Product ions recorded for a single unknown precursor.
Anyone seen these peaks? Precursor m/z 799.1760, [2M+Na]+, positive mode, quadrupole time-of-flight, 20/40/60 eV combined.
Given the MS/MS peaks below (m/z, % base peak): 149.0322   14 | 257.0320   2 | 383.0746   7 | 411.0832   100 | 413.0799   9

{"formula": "C14H15F3N6O2S", "smiles": "NC(=O)Cn1cc(C(=O)N2CCCC(c3nc(C(F)(F)F)cs3)C2)nn1"}
